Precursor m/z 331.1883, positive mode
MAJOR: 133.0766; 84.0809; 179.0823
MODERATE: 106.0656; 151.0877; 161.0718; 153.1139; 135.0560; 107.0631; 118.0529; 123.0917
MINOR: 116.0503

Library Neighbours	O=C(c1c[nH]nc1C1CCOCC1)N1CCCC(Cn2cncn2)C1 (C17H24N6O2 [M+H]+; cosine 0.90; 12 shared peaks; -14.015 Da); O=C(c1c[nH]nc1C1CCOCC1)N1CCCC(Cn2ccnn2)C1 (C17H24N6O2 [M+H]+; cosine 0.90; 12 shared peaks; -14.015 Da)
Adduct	[M+H]+
Candidate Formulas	C13H23FN6O3 (-1.6 ppm), C16H22N6O2 (+1.8 ppm), C15H27ClN4O2 (-3.7 ppm), C24H23F (+8.0 ppm), C14H21F3N6 (+9.2 ppm); 38 CHNOPSFCl formulas within 10 ppm
Formula	C16H22N6O2
Precursor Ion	C16H23N6O2+
Diagnostic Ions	84.0809 = tetrahydropyridinium (piperidine type)
Rdbe	9
Name	1-[3-(oxan-4-yl)-1H-pyrazole-4-carbonyl]-3-(1H-1,2,3-triazol-1-yl)piperidine
Smiles	C1CC(c2n[nH]cc2C(=O)N2CCCC(n3ccnn3)C2)CCO1
Instrument	Bruker timsTOF Pro 2
Collision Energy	40 eV
Ccs	169.3
